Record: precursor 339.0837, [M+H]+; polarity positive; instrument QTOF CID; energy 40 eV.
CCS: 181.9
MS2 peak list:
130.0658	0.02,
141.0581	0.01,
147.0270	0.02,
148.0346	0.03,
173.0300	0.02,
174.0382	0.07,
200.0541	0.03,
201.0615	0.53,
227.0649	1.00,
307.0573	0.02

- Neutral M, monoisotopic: 338.0759
- Assign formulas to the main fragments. 227.0649 C13H11N2S+, 174.0382 C10H8NS+
- What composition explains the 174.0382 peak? C10H8NS+
- Loss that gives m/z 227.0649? C2H8O3S
- MolecularFormula: C15H18N2O3S2
- Calc. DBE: 8
- SMILES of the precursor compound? COC(C)c1nc(-c2ccc3c(c2)CCN3S(C)(=O)=O)cs1
- Title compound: 1-methanesulfonyl-5-[2-(1-methoxyethyl)-1,3-thiazol-4-yl]-2,3-dihydro-1H-indole
